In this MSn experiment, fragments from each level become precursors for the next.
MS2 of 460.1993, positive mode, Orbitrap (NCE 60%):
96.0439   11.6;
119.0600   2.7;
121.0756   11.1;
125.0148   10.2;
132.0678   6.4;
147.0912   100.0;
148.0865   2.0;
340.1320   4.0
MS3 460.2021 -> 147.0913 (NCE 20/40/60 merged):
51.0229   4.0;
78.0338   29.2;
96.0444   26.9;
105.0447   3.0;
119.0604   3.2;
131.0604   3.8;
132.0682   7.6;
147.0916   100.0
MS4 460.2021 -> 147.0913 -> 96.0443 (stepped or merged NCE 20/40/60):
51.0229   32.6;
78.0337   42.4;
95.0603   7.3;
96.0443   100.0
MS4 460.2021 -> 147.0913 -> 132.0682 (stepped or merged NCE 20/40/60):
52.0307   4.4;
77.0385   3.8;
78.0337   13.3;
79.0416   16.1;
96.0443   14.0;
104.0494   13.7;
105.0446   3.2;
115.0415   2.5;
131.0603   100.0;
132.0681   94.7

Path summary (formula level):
C25H27ClN7+ -(C16H16ClN5)-> C9H11N2+ -(CH3)-> C8H8N2+
adduct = [M+H]+
formula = C25H26ClN7
name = 1-{2-[(4-CHLOROPHENYL)METHYL]-5H,6H,7H,8H-[1,2,4]TRIAZOLO[3,2-B]QUINAZOLIN-9-YL}-4-(PYRIDIN-2-YL)PIPERAZINE
smiles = Clc1ccc(Cc2nc3nc4c(c(N5CCN(c6ccccn6)CC5)n3n2)CCCC4)cc1
